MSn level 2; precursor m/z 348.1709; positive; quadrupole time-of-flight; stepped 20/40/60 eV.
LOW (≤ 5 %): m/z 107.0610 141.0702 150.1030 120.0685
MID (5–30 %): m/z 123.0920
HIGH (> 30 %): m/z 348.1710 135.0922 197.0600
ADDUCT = [M+H]+
FORMULA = C21H21N3O2
RDBE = 13
SMILES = O=C(NCc1cnc2n1CCCC2)c1ccccc1Oc1ccccc1
